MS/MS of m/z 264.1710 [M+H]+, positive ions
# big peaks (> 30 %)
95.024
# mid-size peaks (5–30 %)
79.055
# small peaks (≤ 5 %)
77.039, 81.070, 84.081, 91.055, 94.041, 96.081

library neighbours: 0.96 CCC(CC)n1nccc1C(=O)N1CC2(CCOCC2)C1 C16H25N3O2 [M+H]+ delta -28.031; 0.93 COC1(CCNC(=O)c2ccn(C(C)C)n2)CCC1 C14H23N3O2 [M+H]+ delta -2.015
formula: C14H21N3O2
smiles: O=C(c1cc[nH]n1)N1CC(C)(C)OC2(CCCC2)C1
instrument: Bruker timsTOF Pro 2
collision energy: 60 eV
ccs: 160.1
